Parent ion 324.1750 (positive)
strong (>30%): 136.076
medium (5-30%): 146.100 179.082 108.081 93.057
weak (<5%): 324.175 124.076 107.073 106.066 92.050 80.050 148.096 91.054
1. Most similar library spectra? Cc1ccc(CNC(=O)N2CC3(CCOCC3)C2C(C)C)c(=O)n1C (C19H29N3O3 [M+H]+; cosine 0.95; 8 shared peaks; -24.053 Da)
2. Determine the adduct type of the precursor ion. [M+H]+
3. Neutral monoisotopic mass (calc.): 323.1667
4. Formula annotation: C16H25N3O2S
5. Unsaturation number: 6
6. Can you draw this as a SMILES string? Cc1cc(C)c(CNC(=O)N2CCSC(C(C)C)C2)c(=O)[nH]1
7. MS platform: Bruker timsTOF Pro 2
8. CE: stepped 20/40/60 eV
9. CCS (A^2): 180.4
